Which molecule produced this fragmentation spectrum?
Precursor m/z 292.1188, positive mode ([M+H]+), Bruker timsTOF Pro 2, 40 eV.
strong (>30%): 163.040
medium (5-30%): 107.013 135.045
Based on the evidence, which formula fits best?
C15H17NO5
Identified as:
rac-(1R,2S)-2-(2,3-dihydro-1,4-benzodioxine-6-amido)cyclopentane-1-carboxylic acid
Structure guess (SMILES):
O=C(NC1CCCC1C(=O)O)c1ccc2c(c1)OCCO2
